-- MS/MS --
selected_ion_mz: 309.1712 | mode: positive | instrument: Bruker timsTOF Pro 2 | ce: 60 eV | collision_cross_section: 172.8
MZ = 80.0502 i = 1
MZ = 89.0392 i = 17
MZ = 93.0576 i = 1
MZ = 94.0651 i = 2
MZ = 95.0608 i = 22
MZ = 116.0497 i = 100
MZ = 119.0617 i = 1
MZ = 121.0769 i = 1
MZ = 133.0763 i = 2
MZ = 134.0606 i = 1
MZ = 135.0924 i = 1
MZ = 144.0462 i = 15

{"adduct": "[M+H]+", "precursor_ion": "C18H21N4O+", "formula": "C18H20N4O", "rdbe": "11", "smiles": "Cn1cc(CC2CCN(C(=O)c3cccc4[nH]ccc34)C2)cn1"}
